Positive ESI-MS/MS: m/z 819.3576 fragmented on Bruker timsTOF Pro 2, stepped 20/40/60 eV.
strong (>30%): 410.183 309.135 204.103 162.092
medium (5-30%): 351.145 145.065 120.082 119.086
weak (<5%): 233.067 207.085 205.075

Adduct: [2M+H]+
Formula: C21H23N5O4
Smiles: CC(=O)NC(CC(=O)Nc1cnc2c(c1)c(=O)n(C)c(=O)n2C)c1ccc(C)cc1
